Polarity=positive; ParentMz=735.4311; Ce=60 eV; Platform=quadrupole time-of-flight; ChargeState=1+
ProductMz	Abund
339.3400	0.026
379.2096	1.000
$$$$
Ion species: [2M+Na]+. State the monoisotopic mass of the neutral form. 356.2212. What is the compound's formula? C20H28N4O2.
